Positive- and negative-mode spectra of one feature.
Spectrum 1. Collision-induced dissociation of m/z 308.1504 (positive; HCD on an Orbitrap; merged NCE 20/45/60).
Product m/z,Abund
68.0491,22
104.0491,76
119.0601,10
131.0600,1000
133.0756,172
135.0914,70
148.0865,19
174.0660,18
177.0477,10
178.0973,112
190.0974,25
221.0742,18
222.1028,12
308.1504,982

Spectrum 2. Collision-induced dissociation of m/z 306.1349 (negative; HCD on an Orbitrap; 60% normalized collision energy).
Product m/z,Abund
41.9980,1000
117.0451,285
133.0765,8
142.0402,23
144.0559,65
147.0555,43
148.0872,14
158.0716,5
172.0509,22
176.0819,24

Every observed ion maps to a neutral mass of 307.1431 from 308.1504 as [M+H]+, 307.1422 from 306.1349 as [M-H]-.
- Molecular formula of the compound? C17H17N5O
- Peak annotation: from the [M+H]+ precursor, 178.0973 C9H12N3O+; 135.0914 C8H11N2+; 133.0756 C8H9N2+; 131.0600 C8H7N2+; 104.0491 C7H6N+
- Structure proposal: Cc1cc(C(=O)NCc2nc3ccccc3[nH]2)nc(C2CC2)n1
